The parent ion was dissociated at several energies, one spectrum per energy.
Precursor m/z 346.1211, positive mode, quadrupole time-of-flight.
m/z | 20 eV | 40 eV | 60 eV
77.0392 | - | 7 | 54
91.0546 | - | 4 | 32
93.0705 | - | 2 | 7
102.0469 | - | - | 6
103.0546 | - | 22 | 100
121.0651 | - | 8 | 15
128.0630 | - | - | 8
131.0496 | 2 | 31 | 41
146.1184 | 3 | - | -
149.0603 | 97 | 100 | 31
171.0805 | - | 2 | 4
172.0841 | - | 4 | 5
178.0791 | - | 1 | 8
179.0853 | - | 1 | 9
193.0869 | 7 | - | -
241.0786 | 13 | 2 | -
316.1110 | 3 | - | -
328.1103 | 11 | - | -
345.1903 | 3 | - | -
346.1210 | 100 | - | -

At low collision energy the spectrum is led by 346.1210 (C19H21ClNO3+); at high energy, 103.0546 (C8H7+) takes over.
Q: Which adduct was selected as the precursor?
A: [M+H]+
Q: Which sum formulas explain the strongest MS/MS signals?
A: 328.1103 C19H19ClNO2+, 149.0603 C9H9O2+, 131.0496 C9H7O+, 121.0651 C8H9O+, 103.0546 C8H7+, 91.0546 C7H7+, 77.0392 C6H5+
Q: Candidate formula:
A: C19H20ClNO3
Q: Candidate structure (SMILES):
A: c1cccc(C2CN(C(=O)c3ccc(C)c(CO)c3)CCO2)c1Cl
